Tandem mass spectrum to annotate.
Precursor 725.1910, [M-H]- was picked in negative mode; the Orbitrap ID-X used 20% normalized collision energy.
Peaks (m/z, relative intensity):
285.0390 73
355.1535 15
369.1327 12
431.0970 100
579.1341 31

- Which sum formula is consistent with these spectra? C32H38O19
- Molecular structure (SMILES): CC1OC(Oc2cc(O)c3c(=O)c(OC4OC(CO)C(OC5OC(CO)C(O)C(O)C5O)C4O)c(-c4ccc(O)cc4)oc3c2)C(O)C(O)C1O
